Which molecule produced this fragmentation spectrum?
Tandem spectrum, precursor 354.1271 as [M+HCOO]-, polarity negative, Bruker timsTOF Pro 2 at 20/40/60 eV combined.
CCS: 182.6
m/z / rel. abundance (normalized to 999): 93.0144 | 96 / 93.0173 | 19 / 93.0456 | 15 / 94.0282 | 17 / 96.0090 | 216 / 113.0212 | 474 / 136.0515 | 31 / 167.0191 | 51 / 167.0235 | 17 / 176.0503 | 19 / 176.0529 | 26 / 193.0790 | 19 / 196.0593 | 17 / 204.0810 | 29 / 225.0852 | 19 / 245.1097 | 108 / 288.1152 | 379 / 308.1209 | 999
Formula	C15H17F2N3O2
Smiles	CCC(NC(=O)NCc1cc(C)no1)c1cc(F)ccc1F
Name	1-[1-(2,5-difluorophenyl)propyl]-3-[(3-methyl-1,2-oxazol-5-yl)methyl]urea
